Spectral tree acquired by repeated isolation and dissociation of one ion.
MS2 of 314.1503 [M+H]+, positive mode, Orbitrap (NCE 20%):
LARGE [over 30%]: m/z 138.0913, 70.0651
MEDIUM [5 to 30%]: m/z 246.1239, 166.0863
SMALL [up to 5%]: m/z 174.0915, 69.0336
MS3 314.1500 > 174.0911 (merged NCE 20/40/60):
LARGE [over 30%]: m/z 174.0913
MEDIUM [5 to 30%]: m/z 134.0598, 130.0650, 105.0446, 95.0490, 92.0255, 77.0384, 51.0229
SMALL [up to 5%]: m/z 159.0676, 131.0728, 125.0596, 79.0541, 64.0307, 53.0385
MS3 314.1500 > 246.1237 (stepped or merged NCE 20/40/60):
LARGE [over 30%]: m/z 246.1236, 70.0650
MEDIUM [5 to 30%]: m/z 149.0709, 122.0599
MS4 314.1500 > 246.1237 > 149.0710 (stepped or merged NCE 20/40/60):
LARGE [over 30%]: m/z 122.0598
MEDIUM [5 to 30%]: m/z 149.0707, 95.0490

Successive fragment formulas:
C17H20N3O3+ -(C4H4O)-> C13H16N3O2+ -(C5H7NO)-> C8H9N2O+
formula	C17H19N3O3
smiles	C1CCC(c2nc(-c3ccc(OC)cc3)no2)N1C(=O)C1CC1
name	5-(1-CYCLOPROPANECARBONYLPYRROLIDIN-2-YL)-3-(4-METHOXYPHENYL)-1,2,4-OXADIAZOLE
